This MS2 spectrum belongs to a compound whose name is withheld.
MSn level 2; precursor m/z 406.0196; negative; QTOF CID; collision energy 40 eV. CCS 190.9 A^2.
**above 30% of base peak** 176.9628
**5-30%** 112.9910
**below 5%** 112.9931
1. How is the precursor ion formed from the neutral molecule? [M-H]-
2. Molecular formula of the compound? C18H15Cl2N3O2S
3. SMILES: Cc1ccc(C(NC(=O)Cn2ncc(Cl)c(Cl)c2=O)c2cccs2)cc1
